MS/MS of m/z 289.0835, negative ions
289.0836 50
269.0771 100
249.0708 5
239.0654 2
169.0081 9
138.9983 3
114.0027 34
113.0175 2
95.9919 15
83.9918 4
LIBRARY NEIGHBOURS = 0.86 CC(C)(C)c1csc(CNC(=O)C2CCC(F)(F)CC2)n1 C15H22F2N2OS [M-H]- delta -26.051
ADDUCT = [M-H]-
NEUTRAL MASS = 290.0901
CANDIDATE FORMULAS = C11H15FN2O6 (-2.2 ppm), C7H11F5N6O (-2.3 ppm), C12H16F2N2O2S (+2.5 ppm), C10H18F3O4P (+4.5 ppm); 43 CHNOPSFCl formulas within 10 ppm
FORMULA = C12H16F2N2O2S
SMILES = O=C(NCc1nc(CO)cs1)C1CCC(F)(F)CC1
INSTRUMENT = Bruker timsTOF Pro 2
COLLISION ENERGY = stepped 20/40/60 eV
CCS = 166.1
